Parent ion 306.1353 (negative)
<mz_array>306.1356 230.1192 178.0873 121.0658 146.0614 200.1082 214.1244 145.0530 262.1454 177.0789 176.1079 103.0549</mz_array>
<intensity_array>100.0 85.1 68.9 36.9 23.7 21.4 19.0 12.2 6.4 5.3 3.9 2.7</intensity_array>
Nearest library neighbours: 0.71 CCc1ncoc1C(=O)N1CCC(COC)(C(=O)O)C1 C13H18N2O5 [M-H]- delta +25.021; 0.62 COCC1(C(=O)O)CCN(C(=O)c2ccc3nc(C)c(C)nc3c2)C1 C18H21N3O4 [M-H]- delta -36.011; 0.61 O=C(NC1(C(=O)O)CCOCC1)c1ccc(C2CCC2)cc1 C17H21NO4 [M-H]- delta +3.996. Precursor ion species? [M-H]-. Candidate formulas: C16H21NO5 (+2.0 ppm), C9H19ClFN9 (-3.3 ppm), C14H26FNOS2 (-4.6 ppm), C10H22N5O4P (+5.3 ppm); 24 CHNOPSFCl formulas within 10 ppm. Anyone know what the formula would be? C16H21NO5. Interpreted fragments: 230.1192 C14H16NO2-, 178.0873 C10H12NO2-, 121.0658 C8H9O-. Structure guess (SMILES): COCc1cccc(C(=O)N(CC(=O)O)C2CCOCC2)c1. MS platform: Bruker timsTOF Pro 2. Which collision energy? 20/40/60 eV combined. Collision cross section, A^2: 174.9.
